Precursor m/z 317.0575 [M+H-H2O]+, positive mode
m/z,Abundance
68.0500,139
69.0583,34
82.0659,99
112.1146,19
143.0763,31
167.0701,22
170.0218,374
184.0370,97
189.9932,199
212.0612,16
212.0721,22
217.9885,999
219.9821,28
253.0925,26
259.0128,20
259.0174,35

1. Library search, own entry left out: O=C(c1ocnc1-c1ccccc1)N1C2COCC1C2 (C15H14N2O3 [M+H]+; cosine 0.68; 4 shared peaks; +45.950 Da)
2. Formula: C13H13F3N2O3S
3. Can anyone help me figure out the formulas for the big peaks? 217.9885 C8H3F3NOS+; 189.9932 C7H3F3NS+; 170.0218 C8H3F3N+; 82.0659 C5H8N+; 68.0500 C4H6N+
4. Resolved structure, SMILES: CN(C1(CO)CC1)S(=O)(=O)c1ccc(C(F)(F)F)cc1C#N
5. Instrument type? Bruker timsTOF Pro 2
6. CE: 40 eV
7. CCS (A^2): 159.8
